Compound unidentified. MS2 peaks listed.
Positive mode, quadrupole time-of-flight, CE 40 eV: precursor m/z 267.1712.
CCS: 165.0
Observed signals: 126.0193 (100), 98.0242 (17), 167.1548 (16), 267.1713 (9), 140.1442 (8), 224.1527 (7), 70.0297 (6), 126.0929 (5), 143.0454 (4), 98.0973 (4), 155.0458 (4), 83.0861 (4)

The [M+H]+ assignment implies a neutral mass of 267.1712 - 1.0073 = 266.1639 Da.
The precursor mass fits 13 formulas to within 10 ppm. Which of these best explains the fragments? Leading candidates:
C14H22N2O3 +3.3 ppm, 97%
C12H24F2N2S +4.1 ppm, 80%
C12H19FN6 -6.0 ppm, 18%
C9H23ClN6O +6.5 ppm, 15%
Evidence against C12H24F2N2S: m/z 98.0242 is matched only by C4H4NO2+ from C14H22N2O3.
Fragment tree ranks C14H22N2O3 first (+3.3 ppm, RDBE 5).
Assigned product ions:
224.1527 C12H20N2O2+, loss of C2H3O
140.1442 C9H18N+, loss of C5H5NO3
126.0193 C5H4NO3+, loss of C9H19N
98.0242 C4H4NO2+, loss of C10H19NO
70.0297 C3H4NO+, loss of C11H19NO2
Matched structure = 1-(3-methoxy-1,2-oxazole-5-carbonyl)-4-(2-methylpropyl)piperidine, C14H22N2O3, COc1cc(C(=O)N2CCC(CC(C)C)CC2)on1
